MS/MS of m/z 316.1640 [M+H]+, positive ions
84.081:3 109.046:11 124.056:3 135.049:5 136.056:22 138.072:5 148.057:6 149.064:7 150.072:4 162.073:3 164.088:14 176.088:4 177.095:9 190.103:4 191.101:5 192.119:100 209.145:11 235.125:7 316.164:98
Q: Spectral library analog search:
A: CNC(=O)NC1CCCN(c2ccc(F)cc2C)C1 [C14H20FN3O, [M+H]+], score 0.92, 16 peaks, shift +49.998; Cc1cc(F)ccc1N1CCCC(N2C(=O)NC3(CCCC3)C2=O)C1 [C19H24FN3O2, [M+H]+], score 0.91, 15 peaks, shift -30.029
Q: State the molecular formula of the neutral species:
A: C15H20F3N3O
Q: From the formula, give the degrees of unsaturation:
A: 6
Q: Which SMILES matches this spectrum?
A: Cc1cc(F)ccc1N1CCCC(NC(=O)NCC(F)F)C1
Q: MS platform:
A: Bruker timsTOF Pro 2
Q: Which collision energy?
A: 20/40/60 eV combined
Q: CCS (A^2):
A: 168.9
